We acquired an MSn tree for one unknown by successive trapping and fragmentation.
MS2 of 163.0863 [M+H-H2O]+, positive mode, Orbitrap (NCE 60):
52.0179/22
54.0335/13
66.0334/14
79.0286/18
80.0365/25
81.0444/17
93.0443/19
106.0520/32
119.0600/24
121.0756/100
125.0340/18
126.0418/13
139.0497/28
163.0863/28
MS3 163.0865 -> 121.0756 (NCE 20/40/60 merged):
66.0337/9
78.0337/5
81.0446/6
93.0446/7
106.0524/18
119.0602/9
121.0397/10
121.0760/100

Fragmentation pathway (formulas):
C9H11N2O+ -(C2H2O)-> C7H9N2+
Q: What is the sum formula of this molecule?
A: C9H12N2O2
Q: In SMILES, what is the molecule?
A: CC1CCCc2ncc(C(=O)O)n21
